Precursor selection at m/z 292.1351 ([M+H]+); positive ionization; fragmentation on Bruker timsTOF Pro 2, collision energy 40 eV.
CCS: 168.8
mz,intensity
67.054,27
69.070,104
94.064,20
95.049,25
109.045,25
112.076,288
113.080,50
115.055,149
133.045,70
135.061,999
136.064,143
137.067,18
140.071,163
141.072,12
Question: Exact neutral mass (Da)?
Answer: 291.1271
Question: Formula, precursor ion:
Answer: C16H19FNO3+
Question: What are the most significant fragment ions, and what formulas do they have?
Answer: 135.061 C9H8F+, 133.045 C9H6F+, 112.076 C6H10NO+, 69.070 C5H9+
Question: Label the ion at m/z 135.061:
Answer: C9H8F+
Question: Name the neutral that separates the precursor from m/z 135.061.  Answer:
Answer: C7H11NO3
Question: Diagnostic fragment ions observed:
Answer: 109.045 = fluorobenzyl
Question: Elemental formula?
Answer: C16H18FNO3
Question: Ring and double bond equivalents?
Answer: 8
Question: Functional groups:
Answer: carboxylic acid, amide, benzene ring, aryl fluoride
Question: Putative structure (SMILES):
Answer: O=C(O)C1CCC(C(=O)NC2CCc3c(F)cccc32)C1
